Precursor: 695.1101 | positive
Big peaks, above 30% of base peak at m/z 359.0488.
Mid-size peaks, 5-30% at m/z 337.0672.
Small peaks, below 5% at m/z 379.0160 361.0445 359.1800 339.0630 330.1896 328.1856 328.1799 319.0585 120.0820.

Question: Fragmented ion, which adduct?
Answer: [2M+Na]+
Question: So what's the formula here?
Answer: C15H16N2O3S2
Question: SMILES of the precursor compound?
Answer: Cc1ccc(N2CCC(NS(=O)(=O)c3cccs3)C2=O)cc1
Question: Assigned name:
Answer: N-[1-(4-methylphenyl)-2-oxopyrrolidin-3-yl]thiophene-2-sulfonamide
Question: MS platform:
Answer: Bruker timsTOF Pro 2
Question: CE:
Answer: 40 eV
Question: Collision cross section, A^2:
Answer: 245.7
